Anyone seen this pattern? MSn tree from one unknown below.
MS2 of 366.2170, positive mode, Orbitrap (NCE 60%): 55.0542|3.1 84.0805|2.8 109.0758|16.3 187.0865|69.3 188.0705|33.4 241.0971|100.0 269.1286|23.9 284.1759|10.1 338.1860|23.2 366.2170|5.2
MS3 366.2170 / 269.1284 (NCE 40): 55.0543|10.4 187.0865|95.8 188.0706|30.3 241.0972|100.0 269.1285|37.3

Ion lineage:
C22H28N3O2+, minus C6H11N gives C16H17N2O2+
1. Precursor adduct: [M+H]+
2. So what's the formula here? C22H27N3O2
3. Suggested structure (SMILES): Cc1ccc2c(C(=O)N3CCCCCC3)cc(NC(=O)C3CCC3)cc2n1
4. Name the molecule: N-[5-(AZEPANE-1-CARBONYL)-2-METHYLQUINOLIN-7-YL]CYCLOBUTANECARBOXAMIDE
